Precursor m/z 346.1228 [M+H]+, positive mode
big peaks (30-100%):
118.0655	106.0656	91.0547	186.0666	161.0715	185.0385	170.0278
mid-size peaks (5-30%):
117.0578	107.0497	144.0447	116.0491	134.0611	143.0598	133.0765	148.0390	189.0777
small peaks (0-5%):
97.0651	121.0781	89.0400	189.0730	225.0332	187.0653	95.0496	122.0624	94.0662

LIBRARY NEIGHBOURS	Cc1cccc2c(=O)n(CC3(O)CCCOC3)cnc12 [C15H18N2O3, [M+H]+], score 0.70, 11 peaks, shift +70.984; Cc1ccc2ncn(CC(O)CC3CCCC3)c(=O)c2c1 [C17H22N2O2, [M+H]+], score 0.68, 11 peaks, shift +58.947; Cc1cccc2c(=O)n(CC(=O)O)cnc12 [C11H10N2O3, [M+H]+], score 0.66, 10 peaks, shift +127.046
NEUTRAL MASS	345.1147
FORMULA	C17H19N3O3S
FRAGMENTS	170.0278 C7H8NO2S+, 161.0715 C9H9N2O+, 144.0447 C9H6NO+, 118.0655 C8H8N+, 117.0578 C8H7N+, 116.0491 C8H6N+, 106.0656 C7H8N+, 91.0547 C7H7+
SMILES	NS(=O)(=O)c1ccc(CNC(=O)N2CCC2c2ccccc2)cc1
INSTRUMENT	Bruker timsTOF Pro 2
COLLISION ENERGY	40 eV
CCS	182.4
